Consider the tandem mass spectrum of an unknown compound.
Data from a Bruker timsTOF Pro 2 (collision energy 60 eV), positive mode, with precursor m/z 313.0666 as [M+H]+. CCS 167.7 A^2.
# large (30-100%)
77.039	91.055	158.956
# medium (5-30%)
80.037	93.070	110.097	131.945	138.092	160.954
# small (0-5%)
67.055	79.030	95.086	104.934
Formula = C12H17BrN4O
Name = 6-amino-N-[(4-bromo-1H-pyrazol-5-yl)methyl]bicyclo[3.2.0]heptane-3-carboxamide
Smiles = NC1CC2CC(C(=O)NCc3[nH]ncc3Br)CC12
